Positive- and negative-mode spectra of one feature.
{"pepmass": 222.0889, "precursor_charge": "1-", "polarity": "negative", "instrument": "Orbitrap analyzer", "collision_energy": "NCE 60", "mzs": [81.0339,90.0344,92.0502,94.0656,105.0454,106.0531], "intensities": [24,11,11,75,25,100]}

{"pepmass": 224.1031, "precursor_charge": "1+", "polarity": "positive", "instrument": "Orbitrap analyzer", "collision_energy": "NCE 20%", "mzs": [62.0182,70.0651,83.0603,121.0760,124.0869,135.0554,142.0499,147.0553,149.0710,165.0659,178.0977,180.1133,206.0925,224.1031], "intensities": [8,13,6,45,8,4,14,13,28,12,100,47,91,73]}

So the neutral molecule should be 223.0962 from 222.0889 as [M-H]-; 223.0958 from 224.1031 as [M+H]+.
Formula: C10H13N3O3
Fragments: from the [M-H]- precursor, 106.0531 C6H6N2-, 105.0454 C6H5N2-, 92.0502 C6H6N-, 90.0344 C6H4N-
Smiles: CN1C(=O)CC(C(=O)O)C1c1cnn(C)c1
